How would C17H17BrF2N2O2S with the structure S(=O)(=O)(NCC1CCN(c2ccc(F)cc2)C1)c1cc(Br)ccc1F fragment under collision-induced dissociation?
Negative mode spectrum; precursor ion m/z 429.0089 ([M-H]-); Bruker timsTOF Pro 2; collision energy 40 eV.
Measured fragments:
Big peaks [30-100%]: 78.9187 [Br-]; 218.9123 [C6H4BrO2S-]
Mid-size peaks [5-30%]: 154.9500 [C6H4Br-]; 172.9395
Small peaks [0-5%]: 64.9702 [HO2S-]; 101.0271 [C7H3N-]; 409.0008 [C17H15BrFN2O2S-]; 429.0099 [C17H16BrF2N2O2S-]
CCS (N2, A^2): 190.4
